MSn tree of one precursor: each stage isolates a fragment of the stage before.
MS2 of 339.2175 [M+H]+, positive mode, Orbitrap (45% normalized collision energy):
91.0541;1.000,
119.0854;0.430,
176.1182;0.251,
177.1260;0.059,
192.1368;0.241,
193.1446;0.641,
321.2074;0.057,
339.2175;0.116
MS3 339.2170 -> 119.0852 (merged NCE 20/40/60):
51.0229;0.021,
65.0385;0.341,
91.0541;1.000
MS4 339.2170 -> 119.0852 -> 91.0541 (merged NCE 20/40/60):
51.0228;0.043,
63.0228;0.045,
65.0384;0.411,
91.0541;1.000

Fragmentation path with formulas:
C20H27N4O+ -(C11H16N4O)-> C9H11+ -(C2H4)-> C7H7+
What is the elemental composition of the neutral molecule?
C20H26N4O
Candidate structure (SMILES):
c1(C(CC)C(=O)NCc2cc(C)nc(N3CCCC3)n2)ccccc1
